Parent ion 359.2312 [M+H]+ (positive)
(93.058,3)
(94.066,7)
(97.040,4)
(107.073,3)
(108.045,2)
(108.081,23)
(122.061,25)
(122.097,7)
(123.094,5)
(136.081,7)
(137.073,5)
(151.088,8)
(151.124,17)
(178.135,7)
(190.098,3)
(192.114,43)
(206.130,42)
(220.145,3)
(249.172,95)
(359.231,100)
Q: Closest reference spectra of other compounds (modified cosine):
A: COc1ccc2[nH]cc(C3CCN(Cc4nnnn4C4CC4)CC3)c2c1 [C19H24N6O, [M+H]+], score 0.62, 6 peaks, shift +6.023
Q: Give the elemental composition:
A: C17H26N8O
Q: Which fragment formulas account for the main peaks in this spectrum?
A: 249.172 C13H21N4O+, 206.130 C11H16N3O+, 192.114 C10H14N3O+
Q: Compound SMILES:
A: CCc1noc(C23CCN(C)CC2CN(Cc2nnnn2C2CC2)C3)n1
Q: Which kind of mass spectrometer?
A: Bruker timsTOF Pro 2
Q: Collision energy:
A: stepped 20/40/60 eV
Q: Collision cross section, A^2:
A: 187.9
